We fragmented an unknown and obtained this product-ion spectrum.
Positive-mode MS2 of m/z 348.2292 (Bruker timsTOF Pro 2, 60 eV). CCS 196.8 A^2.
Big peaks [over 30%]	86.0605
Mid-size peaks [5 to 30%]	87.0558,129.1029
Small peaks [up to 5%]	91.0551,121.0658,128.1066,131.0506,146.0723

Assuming [M+H]+, subtracting the adduct gives 348.2292 - 1.0073 = 347.2219 Da for the neutral.
Taking C19H29N3O3 from the 19 candidates at 10 ppm (+3.0 ppm error, RDBE 7).
Peak-by-peak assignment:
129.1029 C6H13N2O+, loss of C13H17NO2
86.0605 C4H8NO+, loss of C15H22N2O2
On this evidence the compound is N-{2-[(propan-2-yl)({[(1r,3r)-3-(3-methoxyphenyl)cyclobutyl]carbamoyl})amino]ethyl}acetamide (C19H29N3O3), SMILES COc1cccc(C2CC(NC(=O)N(CCNC(C)=O)C(C)C)C2)c1.
